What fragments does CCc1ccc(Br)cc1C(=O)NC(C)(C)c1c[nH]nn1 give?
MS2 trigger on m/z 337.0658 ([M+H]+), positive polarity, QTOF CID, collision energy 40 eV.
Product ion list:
mz = [104.0627,110.0722,132.0577,156.9654,168.9653,192.9653,210.9761,228.0020]
i = [30,54,60,28,24,22,100,30]
